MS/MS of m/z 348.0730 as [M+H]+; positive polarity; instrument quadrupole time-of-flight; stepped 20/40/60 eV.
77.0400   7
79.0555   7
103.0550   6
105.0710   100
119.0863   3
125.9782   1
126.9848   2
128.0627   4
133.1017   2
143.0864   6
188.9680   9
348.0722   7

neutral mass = 347.0650
formula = C17H17NO3S2
diagnostic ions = 77.0400 = phenyl
smiles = C#CCN(Cc1ccc(C)cc1)C(=O)c1sccc1S(C)(=O)=O
